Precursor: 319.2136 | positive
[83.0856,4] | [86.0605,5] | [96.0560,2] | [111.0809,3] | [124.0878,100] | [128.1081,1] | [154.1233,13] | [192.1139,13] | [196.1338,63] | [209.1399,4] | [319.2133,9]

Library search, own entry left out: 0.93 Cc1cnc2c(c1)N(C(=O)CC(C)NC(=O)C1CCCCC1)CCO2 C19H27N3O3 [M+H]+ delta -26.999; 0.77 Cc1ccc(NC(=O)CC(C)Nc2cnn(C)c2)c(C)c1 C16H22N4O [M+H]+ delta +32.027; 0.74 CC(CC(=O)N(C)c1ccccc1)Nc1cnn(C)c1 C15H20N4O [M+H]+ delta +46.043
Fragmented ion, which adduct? [M+H]+
MONOISOTOPIC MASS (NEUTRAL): 318.2056
Which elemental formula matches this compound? C17H26N4O2
Deduce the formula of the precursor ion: C17H27N4O2+
Neutral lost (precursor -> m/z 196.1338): C6H9N3
Write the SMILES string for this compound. CC(CC(=O)N1CCCn2nccc21)NC(=O)C1CCCCC1
Name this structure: N-(4-oxo-4-{4H,5H,6H,7H-pyrazolo[1,5-a]pyrimidin-4-yl}butan-2-yl)cyclohexanecarboxamide
Instrument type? Bruker timsTOF Pro 2
Which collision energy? 20 eV
CCS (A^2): 181.6
